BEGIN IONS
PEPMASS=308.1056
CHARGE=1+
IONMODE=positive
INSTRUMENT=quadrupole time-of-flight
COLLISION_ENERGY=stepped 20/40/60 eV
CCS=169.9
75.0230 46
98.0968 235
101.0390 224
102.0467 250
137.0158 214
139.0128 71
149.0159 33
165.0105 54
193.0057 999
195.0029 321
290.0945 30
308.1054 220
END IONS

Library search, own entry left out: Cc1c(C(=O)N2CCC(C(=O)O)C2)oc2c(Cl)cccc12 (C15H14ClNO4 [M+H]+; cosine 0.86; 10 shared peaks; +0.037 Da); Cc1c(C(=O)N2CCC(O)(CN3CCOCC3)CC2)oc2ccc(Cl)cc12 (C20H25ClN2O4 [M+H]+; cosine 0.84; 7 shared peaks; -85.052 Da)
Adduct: [M+H]+
What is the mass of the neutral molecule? 307.0975
What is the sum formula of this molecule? C16H18ClNO3
What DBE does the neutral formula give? 8
Molecular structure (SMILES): c1cc(Cl)c2oc(C(=O)N3CC(C)OC(C)C3)c(C)c2c1
Compound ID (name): 4-(7-chloro-3-methyl-1-benzofuran-2-carbonyl)-2,6-dimethylmorpholine
